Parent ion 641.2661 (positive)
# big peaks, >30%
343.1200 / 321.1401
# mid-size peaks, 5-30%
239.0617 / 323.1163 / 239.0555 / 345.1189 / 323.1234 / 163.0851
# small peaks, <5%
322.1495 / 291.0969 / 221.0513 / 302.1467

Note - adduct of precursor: [2M+H]+. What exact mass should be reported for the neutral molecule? 320.1307. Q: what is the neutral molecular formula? C15H20N4O2S. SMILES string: Cc1cccc(S(=O)(=O)Nc2ncn(C3CCCCC3)n2)c1. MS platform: Bruker timsTOF Pro 2. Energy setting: stepped 20/40/60 eV. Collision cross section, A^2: 249.2.
